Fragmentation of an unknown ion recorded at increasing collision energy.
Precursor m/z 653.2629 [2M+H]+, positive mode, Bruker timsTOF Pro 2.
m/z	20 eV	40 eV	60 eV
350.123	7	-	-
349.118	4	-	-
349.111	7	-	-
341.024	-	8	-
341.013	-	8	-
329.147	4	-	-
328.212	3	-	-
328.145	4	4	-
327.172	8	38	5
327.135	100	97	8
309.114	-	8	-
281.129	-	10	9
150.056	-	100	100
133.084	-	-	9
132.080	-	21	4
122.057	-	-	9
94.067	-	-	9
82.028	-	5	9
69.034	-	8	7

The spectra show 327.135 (C18H19N2O4+) as the strongest signal at low energy, with 150.056 (C8H8NO2+) taking its place at high energy.
FRAGMENTS	327.135 C18H19N2O4+; 281.129 C17H17N2O2+; 150.056 C8H8NO2+; 132.080 C9H10N+
FORMULA	C18H18N2O4
SMILES	Cc1noc(C2CC2)c1C(=O)N1Cc2ccccc2C(C(=O)O)C1
